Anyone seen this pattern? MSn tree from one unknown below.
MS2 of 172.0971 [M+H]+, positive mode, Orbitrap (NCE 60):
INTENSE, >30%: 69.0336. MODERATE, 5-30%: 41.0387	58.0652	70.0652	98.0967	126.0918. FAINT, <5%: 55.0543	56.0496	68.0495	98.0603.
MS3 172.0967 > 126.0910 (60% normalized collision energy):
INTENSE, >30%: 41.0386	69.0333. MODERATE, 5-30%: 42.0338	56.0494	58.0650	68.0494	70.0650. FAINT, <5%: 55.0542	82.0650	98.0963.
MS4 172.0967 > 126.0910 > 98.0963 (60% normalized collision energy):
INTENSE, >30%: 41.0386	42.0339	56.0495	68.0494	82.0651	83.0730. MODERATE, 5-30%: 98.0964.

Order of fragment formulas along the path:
C8H14NO3+ -(CH2O2)-> C7H12NO+ -(CO)-> C6H12N+
Formula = C8H13NO3
Smiles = CCC(C(=O)O)N1CCCC1=O
